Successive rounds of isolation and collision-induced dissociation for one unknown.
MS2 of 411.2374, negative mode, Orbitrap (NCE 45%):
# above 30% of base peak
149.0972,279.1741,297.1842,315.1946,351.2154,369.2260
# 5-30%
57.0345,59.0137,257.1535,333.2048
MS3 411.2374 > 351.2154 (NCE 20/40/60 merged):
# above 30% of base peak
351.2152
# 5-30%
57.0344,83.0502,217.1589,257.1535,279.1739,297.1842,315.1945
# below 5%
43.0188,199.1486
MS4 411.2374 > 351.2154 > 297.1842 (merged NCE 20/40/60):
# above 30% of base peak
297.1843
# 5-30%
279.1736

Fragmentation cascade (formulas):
C22H35O7- -(C2H4O2)-> C20H31O5- -(H6O3)-> C20H25O2-
Adduct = [M-H]-
Formula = C22H36O7
Name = Grayanotoxin i
Smiles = C1(C)(C)C(O)CC2C(C)(O)C3CCC4C(OC(C)=O)C3(CC(O)C21O)CC4(C)O
Main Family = Ericaceae
